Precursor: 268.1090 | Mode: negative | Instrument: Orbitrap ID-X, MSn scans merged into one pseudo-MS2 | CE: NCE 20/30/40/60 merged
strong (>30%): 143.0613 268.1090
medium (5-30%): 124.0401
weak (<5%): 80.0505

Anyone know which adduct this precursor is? [M-H]-
Neutral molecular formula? C15H15N3O2
Determine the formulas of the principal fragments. 143.0613 C9H7N2-; 124.0401 C6H6NO2-
Can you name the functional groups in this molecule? amide, benzene ring, pyridine
Translate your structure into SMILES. O=C(CNC(=O)C1CC1)Nc1cccc2ncccc12
